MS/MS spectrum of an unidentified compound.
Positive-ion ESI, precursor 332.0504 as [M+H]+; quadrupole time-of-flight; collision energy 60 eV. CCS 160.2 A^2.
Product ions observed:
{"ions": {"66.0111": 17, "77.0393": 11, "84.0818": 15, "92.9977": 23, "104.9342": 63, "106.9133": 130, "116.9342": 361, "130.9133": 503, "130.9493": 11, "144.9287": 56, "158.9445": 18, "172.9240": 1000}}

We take [M+H]+, so the intact neutral weighs 332.0504 - 1.0073 = 331.0431 Da.
The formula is C13H18BrNO4 (+3.6 ppm, RDBE 5).
Diagnostic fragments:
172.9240 C5H2BrO2+, loss of C8H17NO2
144.9287 C4H2BrO+, loss of C9H17NO3
116.9342 C3H2Br+, loss of C10H17NO4
Product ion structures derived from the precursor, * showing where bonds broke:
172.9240 *C(=O)c1ccoc1Br
144.9287 *c1ccoc1Br
Thus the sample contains 4-(2-bromofuran-3-carbonyl)-6-(methoxymethyl)-2,2-dimethylmorpholine (C13H18BrNO4), drawn as COCC1CN(C(=O)c2ccoc2Br)CC(C)(C)O1.
